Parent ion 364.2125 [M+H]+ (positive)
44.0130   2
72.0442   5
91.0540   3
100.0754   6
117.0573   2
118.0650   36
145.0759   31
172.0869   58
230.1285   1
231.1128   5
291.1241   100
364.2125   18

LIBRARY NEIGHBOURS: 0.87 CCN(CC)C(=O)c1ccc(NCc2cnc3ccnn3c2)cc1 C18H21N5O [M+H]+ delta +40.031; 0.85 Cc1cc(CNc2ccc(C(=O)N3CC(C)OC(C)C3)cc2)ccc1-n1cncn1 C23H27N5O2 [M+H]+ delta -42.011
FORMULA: C21H25N5O
NEUTRAL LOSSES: C4H11N (diethylamine) to 291.1241
DIAGNOSTIC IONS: 91.0540 = benzyl/tropylium
SMILES: CCN(CC)C(=O)c1ccc(NCc2ccc(-n3cncn3)c(C)c2)cc1
INSTRUMENT: Orbitrap ID-X
COLLISION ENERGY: NCE 20/30/60 merged
